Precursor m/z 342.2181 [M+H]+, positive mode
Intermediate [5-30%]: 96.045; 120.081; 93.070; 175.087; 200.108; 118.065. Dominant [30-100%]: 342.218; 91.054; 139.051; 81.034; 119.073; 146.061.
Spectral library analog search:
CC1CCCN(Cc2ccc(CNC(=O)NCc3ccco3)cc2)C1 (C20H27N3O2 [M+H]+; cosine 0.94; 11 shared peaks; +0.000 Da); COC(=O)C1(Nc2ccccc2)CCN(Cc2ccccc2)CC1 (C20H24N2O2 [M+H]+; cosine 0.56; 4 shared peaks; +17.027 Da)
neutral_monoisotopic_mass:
341.2103
Candidate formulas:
C12H29ClFN7O (+0.6 ppm), C20H27N3O2 (+1.5 ppm), C17H28FN3O3 (-1.9 ppm), C15H33FNO4P (-6.7 ppm), C12H28FN5O5 (+9.9 ppm); 29 CHNOPSFCl formulas within 10 ppm
MolecularFormula:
C20H27N3O2
Does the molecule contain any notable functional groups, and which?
tertiary amine; urea; benzene ring; piperidine; furan
Compound:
3-[(furan-2-yl)methyl]-1-({4-[(4-methylpiperidin-1-yl)methyl]phenyl}methyl)urea
Putative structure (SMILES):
CC1CCN(Cc2ccc(CNC(=O)NCc3ccco3)cc2)CC1
Which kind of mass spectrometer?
Bruker timsTOF Pro 2
Collision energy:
stepped 20/40/60 eV
CCS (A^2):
191.4
